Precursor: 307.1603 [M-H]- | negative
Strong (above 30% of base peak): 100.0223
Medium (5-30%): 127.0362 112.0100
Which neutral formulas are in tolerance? C15H30ClO2P (+1.2 ppm), C15H24N4OS (+1.6 ppm), C20H21FN2 (-4.2 ppm), C8H21FN10S (+6.6 ppm), C7H20F4N8O (-6.6 ppm); 21 CHNOPSFCl formulas within 10 ppm
Neutral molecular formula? C15H24N4OS
Fragment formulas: 112.0100 C4H4N2S-, 100.0223 C4H6NS-
How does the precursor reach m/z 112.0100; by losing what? C11H19N2O
What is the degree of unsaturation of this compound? 6
Identify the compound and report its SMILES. c1(C)nc(C)sc1NC(=O)NC1CCN(CC(=C)C)CC1
Instrument: Bruker timsTOF Pro 2
Collision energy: 40 eV
Collision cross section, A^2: 187.0
